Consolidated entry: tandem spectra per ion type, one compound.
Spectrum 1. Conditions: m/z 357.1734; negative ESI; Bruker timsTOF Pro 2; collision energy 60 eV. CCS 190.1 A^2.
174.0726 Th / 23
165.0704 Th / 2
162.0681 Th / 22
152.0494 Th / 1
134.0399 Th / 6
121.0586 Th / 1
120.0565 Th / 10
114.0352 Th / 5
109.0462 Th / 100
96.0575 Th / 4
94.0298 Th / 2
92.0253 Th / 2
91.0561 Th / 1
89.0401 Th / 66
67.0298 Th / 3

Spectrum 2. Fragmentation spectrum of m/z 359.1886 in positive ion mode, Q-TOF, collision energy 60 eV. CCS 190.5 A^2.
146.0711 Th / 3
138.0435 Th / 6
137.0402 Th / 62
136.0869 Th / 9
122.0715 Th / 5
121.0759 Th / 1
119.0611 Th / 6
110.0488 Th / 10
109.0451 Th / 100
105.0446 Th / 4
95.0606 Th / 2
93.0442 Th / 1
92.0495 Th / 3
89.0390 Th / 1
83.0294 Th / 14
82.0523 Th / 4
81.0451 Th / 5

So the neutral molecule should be 358.1807 from 357.1734 as [M-H]-; 358.1813 from 359.1886 as [M+H]+.
1. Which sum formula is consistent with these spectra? C19H23FN4O2
2. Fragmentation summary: from the [M+H]+ precursor, 137.0402 C8H6FO+, 136.0869 C7H10N3+, 122.0715 C6H8N3+, 109.0451 C7H6F+, 81.0451 C4H5N2+
3. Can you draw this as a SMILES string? Cc1ccc(C(=O)NC2CCC(=O)NC2c2ccnn2C(C)C)cc1F
